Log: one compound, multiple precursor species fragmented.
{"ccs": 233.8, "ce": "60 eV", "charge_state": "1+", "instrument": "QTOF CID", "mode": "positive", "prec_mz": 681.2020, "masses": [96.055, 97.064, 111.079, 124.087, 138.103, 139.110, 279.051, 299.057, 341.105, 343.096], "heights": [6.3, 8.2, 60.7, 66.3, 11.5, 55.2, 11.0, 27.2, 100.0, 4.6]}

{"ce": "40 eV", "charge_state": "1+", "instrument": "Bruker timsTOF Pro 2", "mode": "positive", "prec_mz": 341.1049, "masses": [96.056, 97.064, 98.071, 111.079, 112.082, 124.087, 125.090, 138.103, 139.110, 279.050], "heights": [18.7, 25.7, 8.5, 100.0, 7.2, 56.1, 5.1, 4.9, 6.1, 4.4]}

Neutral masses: 340.0974 from 681.2020 as [2M+H]+, 340.0976 from 341.1049 as [M+H]+.
FORMULA: C15H15F3N4S
FRAGMENTS: from the [M+H]+ precursor, 124.087 C6H10N3+; 111.079 C5H9N3+; 98.071 C4H8N3+; 97.064 C4H7N3+; 96.056 C4H6N3+
SMILES: CCCn1c(C)nnc1CSc1ccc(C#N)c(C(F)(F)F)c1
